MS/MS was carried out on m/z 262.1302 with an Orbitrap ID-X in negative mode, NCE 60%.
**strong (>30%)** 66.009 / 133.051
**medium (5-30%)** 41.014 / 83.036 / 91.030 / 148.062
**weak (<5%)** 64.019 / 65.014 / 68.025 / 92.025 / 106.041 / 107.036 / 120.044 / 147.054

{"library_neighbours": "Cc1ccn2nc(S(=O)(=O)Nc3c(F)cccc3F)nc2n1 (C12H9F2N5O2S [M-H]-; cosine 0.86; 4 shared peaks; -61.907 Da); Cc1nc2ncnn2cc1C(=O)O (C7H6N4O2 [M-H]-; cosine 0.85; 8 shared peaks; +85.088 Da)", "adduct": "[M-H]-", "candidate_formulas": "C7H18ClN9 (+0.4 ppm), C7H17F4N5O (+2.1 ppm), C11H21NO6 (+2.2 ppm), C12H17N5O2 (-2.8 ppm); 5 CHNOPSFCl formulas within 5 ppm", "formula": "C12H17N5O2", "precursor_ion": "C12H16N5O2-", "fragments": "148.062 C6H6N5-; 133.051 C6H5N4-", "smiles": "CCCCC(Nc1cc(C)nc2ncnn12)C(=O)O"}
